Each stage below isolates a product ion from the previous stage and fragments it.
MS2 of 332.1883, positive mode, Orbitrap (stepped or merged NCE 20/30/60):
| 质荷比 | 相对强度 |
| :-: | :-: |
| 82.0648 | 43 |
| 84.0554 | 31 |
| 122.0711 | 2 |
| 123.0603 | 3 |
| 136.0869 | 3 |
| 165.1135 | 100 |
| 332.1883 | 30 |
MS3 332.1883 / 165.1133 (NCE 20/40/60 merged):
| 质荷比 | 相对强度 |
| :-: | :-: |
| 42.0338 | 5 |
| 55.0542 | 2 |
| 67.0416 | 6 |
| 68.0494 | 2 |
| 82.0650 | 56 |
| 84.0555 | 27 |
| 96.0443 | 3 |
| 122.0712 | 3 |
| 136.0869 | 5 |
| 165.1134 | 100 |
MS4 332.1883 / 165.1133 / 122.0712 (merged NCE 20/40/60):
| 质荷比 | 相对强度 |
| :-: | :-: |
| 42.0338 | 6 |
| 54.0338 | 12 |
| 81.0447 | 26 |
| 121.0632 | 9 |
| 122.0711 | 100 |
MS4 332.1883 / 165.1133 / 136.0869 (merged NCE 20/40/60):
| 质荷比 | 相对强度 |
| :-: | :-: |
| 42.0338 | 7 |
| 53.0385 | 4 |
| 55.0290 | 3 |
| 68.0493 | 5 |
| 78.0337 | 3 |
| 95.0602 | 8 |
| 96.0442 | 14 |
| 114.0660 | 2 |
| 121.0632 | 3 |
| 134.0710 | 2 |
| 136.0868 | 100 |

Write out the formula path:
C17H23FN5O+, minus C9H10FNO gives C8H13N4+, minus C2H5N gives C6H8N3+
C17H23FN5O+, minus C9H10FNO gives C8H13N4+, minus CH3N gives C7H10N3+
- which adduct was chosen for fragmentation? [M+H]+
- Deduce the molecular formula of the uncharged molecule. C17H22FN5O
- What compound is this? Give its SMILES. Cc1nc(C2CCN(CC(=O)NCc3ccc(C)c(F)c3)C2)n[nH]1
